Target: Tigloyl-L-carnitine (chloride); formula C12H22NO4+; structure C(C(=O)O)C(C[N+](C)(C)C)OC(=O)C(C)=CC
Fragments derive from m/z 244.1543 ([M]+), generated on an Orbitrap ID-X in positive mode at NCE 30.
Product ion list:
    moz=85.0283 | abundance=1000
    moz=83.0490 | abundance=114
    moz=185.0810 | abundance=70
    moz=60.0807 | abundance=47
    moz=101.0597 | abundance=42
